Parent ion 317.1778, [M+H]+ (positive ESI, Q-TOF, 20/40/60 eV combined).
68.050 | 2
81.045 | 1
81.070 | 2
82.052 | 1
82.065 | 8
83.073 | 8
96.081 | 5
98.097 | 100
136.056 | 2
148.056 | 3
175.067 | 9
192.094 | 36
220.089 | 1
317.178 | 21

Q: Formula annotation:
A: C17H21FN4O
Q: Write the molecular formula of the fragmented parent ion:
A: C17H22FN4O+
Q: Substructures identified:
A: amide, secondary amine, benzene ring, pyrrolidine, pyrazole, aryl fluoride
Q: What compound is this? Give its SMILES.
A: Cc1c(NC(=O)C2NCCC2(C)C)cnn1-c1ccccc1F
Q: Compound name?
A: N-[1-(2-fluorophenyl)-5-methyl-1H-pyrazol-4-yl]-3,3-dimethylpyrrolidine-2-carboxamide
